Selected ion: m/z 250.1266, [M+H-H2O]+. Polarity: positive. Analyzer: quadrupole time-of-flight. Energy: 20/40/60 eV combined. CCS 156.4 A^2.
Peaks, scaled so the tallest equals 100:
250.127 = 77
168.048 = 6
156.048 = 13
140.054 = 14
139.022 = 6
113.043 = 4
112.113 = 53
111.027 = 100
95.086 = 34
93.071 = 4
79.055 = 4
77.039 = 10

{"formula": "C14H21NO2S", "smiles": "CC(C(=O)NCC1(O)CCCCC1)c1cccs1"}
